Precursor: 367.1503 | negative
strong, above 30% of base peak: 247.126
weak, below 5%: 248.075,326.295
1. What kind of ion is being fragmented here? [M-H]-
2. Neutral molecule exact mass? 368.1570
3. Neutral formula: C18H25FN2O3S
4. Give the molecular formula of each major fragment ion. 247.126 C14H16FN2O-
5. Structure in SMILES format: CCCCS(=O)(=O)N1CCCC1C(=O)NC1CCc2cc(F)ccc21
6. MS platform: Bruker timsTOF Pro 2
7. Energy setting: 20 eV
8. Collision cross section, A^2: 202.7
